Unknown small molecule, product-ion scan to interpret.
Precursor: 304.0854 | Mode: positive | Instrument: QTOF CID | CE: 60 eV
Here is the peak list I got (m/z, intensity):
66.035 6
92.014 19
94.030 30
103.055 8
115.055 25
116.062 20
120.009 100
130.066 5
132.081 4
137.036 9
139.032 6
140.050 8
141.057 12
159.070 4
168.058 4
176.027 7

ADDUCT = [M+H]+
NEUTRAL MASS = 303.0775
PRECURSOR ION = C15H15ClN3O2+
FRAGMENTS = 141.057 C10H7N+; 140.050 C10H6N+; 120.009 C6H2NO2+; 116.062 C9H8+; 115.055 C9H7+; 103.055 C8H7+; 94.030 C5H4NO+; 92.014 C5H2NO+
FORMULA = C15H14ClN3O2
RDBE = 10
GROUPS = amide; benzene ring; aryl chloride
SMILES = c1(Cl)cccc2c1CCN(C(=O)c1cc(C(N)=O)c[nH]1)C2
